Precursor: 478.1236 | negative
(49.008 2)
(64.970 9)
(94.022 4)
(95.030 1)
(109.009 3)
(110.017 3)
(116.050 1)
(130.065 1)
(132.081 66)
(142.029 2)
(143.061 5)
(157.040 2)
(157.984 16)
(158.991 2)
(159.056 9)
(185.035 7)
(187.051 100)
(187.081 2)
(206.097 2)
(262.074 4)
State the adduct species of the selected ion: [M-H]-
Formula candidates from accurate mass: C15H26ClF3N5O5P (-0.7 ppm), C25H22FN3O4S (-1.3 ppm), C17H27Cl2F4N5S (+1.8 ppm), C12H18F5N9O6 (+1.8 ppm), C28H24ClF2NS (+4.7 ppm); 178 CHNOPSFCl formulas within 5 ppm
Provide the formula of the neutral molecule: C25H22FN3O4S
Formula, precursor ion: C25H21FN3O4S-
Exercise: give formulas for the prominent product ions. 187.051 C10H7N2O2-, 159.056 C9H7N2O-, 143.061 C9H7N2-, 132.081 C9H10N-, 64.970 HO2S-
Substructures: amide, lactam, aniline nitrogen, sulfonamide, benzene ring, aryl fluoride
Structure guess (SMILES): CC1Cc2ccccc2N1S(=O)(=O)c1ccc(F)c(C(=O)Nc2ccc3c(c2)CCC(=O)N3)c1
Instrument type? Orbitrap ID-X
CE: NCE 60%
